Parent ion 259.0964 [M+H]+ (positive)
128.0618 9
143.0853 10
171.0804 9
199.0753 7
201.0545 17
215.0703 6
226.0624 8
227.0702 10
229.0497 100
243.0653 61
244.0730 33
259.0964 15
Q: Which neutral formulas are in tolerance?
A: C15H14O4 (-0.3 ppm), C7H16ClFN4O3 (-1.4 ppm), C8H20ClN2O3P (-3.4 ppm), C9H15N4O3P (+3.7 ppm), C16H15FS (+4.9 ppm); 15 CHNOPSFCl formulas within 5 ppm
Q: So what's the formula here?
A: C15H14O4
Q: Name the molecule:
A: Luvangetin
Q: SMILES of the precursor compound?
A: COc1c2c(cc3ccc(=O)oc13)C=CC(C)(C)O2
Q: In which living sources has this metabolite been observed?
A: Zanthoxylum avicennae, Zanthoxylum ailanthoides and others
Q: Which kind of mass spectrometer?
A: Orbitrap ID-X
Q: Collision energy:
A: 45% (normalized)
